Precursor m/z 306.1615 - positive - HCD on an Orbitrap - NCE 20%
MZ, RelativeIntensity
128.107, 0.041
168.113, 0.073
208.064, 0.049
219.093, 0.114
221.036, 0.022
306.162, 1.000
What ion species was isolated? [M+H]+
Enter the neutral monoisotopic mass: 305.1540
Possible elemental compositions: C16H20FN3O2 (+0.9 ppm), C11H23F4N3S (-2.2 ppm), C14H25FNO3P (-4.5 ppm); 12 CHNOPSFCl formulas within 5 ppm
Write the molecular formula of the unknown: C16H20FN3O2
Substructure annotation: amide, alcohol, benzene ring, pyrazole, aryl fluoride
Predicted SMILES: CC(C)c1cc(C(=O)NC(CO)c2ccc(F)cc2)n(C)n1
